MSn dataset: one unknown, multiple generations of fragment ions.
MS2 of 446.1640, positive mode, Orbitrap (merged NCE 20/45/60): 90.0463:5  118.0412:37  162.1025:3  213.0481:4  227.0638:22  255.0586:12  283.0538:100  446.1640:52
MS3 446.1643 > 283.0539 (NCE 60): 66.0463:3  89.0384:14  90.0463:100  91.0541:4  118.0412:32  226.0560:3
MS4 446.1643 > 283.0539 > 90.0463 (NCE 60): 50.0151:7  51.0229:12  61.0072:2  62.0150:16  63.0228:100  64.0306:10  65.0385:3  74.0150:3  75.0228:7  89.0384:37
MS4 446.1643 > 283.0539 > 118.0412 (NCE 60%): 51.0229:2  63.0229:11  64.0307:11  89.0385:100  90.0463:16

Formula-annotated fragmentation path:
C24H24N5O2S+ -(C9H13N3)-> C15H11N2O2S+ -(C8H5N2O2S)-> C7H6+
C24H24N5O2S+ -(C9H13N3)-> C15H11N2O2S+ -(C7H5N2OS)-> C8H6O+
Adduct: [M+H]+
Formula: C24H23N5O2S
Name: 1-({4-[4-(PYRIDIN-2-YL)PIPERAZINE-1-CARBONYL]PHENYL}METHYL)-1H,2H,3H-PYRIDO[2,3-B][1,4]THIAZIN-2-ONE
Smiles: c1cc(CN2C(=O)CSc3ncccc32)ccc1C(=O)N1CCN(c2ccccn2)CC1
